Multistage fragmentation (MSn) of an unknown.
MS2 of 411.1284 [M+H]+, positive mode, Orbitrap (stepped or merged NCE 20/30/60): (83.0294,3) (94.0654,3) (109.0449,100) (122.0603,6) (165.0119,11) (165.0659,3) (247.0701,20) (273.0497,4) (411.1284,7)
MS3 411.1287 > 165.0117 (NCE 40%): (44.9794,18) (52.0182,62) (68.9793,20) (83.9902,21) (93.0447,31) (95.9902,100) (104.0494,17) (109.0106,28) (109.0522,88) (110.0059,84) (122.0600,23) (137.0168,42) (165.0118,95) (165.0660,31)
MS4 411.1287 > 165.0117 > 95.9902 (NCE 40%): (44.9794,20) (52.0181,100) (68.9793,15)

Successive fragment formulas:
C21H20FN4O2S+ -(C14H15FN2O)-> C7H5N2OS+
FORMULA	C21H19FN4O2S
SMILES	Cc1nn(Cc2ccc(F)cc2)c2sc(C(=O)NCCc3ccc(=O)[nH]c3)cc12
